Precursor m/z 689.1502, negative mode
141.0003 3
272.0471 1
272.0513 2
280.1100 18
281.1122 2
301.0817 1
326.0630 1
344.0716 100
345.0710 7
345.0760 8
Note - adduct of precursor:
[2M-H]-
Exact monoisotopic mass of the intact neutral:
345.0783
What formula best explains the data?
C16H15N3O4S
Functional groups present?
carboxylic acid; aniline nitrogen; sulfonamide; benzene ring; pyrazole
What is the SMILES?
CCn1cc2ccc(NS(=O)(=O)c3ccc(C(=O)O)cc3)cc2n1
MS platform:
Bruker timsTOF Pro 2
CE:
40 eV
Collision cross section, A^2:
241.5
